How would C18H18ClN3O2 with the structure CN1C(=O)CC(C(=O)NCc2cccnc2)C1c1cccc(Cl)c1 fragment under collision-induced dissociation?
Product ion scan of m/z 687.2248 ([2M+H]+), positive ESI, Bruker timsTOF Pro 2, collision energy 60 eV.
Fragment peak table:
# m/z	intensidade	atribuição
109.078	45	C6H9N2+
115.052	9	C9H7+
123.056	16	C6H7N2O+
135.058	10
154.040	14
154.044	36	C8H9ClN+
157.043	9
191.082	23	C10H11N2O2+
344.115	100	C18H19ClN3O2+
CCS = 259.4
